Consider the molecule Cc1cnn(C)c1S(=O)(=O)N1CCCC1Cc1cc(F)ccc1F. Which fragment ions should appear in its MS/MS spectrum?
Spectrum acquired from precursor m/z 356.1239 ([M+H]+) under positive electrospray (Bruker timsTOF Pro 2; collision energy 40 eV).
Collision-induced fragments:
mz,INTENSITY
95.061,6
96.068,7
97.076,45
111.056,4
127.036,100
153.051,6
159.022,19
161.038,4
176.049,5
188.049,13
196.093,12
356.124,18
CCS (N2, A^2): 168.0
